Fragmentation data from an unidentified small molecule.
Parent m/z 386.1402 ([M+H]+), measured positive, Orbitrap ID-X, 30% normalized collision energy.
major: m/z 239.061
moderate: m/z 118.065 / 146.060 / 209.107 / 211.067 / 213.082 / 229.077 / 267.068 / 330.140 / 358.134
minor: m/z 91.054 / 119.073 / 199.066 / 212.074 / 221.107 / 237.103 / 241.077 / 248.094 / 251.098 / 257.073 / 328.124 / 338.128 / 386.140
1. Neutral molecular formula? C22H16FN5O
2. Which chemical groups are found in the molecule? amide; benzene ring; pyridine; aryl fluoride
3. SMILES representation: O=C(c1nnn(-c2ccccc2F)c1-c1ccccn1)N1CCc2ccccc21
